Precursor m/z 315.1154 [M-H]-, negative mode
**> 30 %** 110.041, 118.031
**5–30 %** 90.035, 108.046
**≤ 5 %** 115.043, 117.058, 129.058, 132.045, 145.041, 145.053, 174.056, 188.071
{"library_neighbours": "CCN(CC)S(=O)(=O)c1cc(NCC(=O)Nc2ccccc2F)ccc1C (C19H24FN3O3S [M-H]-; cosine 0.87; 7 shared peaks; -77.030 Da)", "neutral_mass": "316.1223", "candidate_formulas": "C17H17FN2O3 (+1.1 ppm), C12H21ClN6S (-3.2 ppm), C10H14F2N8O2 (+6.0 ppm), C10H20N8S2 (-8.1 ppm), C14H21FN2O3S (-9.5 ppm); 52 CHNOPSFCl formulas within 10 ppm", "formula": "C17H17FN2O3", "fragments": "174.056 C10H8NO2-, 110.041 C6H5FN-, 90.035 C6H4N-", "smiles": "N(C(=O)CNc1cc(C(=O)OC)ccc1C)c1ccccc1F", "name": "methyl 3-({[(2-fluorophenyl)carbamoyl]methyl}amino)-4-methylbenzoate", "instrument": "Bruker timsTOF Pro 2", "collision_energy": "40 eV", "ccs": "178.8"}
